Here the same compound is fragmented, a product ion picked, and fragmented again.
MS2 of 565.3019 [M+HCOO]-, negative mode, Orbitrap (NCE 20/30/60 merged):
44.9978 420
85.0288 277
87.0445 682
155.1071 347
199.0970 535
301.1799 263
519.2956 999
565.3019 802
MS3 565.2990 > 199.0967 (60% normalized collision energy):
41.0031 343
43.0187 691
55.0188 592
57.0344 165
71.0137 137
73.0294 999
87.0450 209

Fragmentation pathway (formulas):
C30H45O10- -(C20H30O6)-> C10H15O4-
Question: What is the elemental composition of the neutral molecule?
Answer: C29H44O8
Question: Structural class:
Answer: Triterpenoids
Question: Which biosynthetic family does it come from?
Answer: Terpenoids > Steroids
Question: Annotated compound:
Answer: Cyasterone
Question: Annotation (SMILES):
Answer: CC1OC(=O)C(C)C1CC(O)C(C)(O)C1CCC2(O)C3=CC(=O)C4CC(O)C(O)CC4(C)C3CCC12C
